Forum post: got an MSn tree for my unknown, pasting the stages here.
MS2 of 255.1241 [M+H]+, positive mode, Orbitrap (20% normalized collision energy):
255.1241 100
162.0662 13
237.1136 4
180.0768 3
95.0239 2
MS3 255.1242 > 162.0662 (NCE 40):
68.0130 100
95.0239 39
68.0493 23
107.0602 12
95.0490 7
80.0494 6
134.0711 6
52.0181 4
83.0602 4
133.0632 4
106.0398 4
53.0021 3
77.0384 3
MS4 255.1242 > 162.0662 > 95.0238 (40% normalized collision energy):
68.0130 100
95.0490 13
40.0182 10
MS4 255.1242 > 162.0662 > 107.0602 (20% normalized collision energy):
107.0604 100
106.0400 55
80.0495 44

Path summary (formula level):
C14H15N4O+ -(C6H7N)-> C8H8N3O+ -(C2HNO)-> C6H7N2+
Molecular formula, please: C14H14N4O
Canonical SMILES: Nc1nc(C2CC2)ncc1C(=O)Nc1ccccc1
